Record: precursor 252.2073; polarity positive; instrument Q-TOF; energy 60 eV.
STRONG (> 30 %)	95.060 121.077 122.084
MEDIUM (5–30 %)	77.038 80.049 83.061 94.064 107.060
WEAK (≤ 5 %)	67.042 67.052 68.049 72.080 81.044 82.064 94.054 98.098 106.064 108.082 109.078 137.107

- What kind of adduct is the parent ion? [M+H]+
- Candidate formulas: C14H25N3O (+1.0 ppm), C11H26FN3O2 (-3.5 ppm), C7H22FN9 (+7.2 ppm)
- MolecularFormula: C14H25N3O
- Structure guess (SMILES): CC1CN(Cc2c[nH]nc2C(C)(C)C)CCCO1
- Compound: 4-[(3-tert-butyl-1H-pyrazol-4-yl)methyl]-2-methyl-1,4-oxazepane
